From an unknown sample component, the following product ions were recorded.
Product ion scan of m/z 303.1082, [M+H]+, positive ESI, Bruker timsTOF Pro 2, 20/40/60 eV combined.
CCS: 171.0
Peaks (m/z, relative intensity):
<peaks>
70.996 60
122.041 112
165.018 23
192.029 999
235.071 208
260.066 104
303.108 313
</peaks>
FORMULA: C15H15FN4S
SMILES: Fc1ccc(-c2nc(CNCCn3cccn3)cs2)cc1
